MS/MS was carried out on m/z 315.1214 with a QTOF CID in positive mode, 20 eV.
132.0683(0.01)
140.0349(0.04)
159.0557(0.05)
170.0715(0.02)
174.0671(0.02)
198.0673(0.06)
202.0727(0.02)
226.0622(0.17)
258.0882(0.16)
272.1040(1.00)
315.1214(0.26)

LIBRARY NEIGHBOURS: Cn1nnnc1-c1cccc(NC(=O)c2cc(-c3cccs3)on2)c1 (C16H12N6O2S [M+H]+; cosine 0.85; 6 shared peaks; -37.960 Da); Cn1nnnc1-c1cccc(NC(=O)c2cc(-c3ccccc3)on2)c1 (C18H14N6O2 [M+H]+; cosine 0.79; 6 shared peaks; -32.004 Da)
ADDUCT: [M+H]+
CANDIDATE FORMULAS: C14H14N6O3 (+4.4 ppm), C11H18ClF3N4O (+6.4 ppm), C13H24ClFO3S (+7.2 ppm), C15H19FO6 (-7.8 ppm), C11H20F2N2O4S (+9.4 ppm); 51 CHNOPSFCl formulas within 10 ppm
FORMULA: C14H14N6O3
PRECURSOR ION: C14H15N6O3+
GROUPS: amide, methoxy, benzene ring
SMILES: c1(COC)cc(C(=O)Nc2cccc(-c3nnnn3C)c2)no1
